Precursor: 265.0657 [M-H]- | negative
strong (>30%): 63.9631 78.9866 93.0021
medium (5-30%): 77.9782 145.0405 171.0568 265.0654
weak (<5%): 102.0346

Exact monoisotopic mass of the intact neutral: 266.0725. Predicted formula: C12H14N2O3S. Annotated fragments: 145.0405 C8H5N2O-; 93.0021 C2H5O2S-; 78.9866 CH3O2S-; 77.9782 CH2O2S-; 63.9631 O2S-. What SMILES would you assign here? C(C(C)NC(=O)c1ccc(C#N)cc1)S(C)(=O)=O. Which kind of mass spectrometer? Bruker timsTOF Pro 2. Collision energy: stepped 20/40/60 eV. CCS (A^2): 159.2.
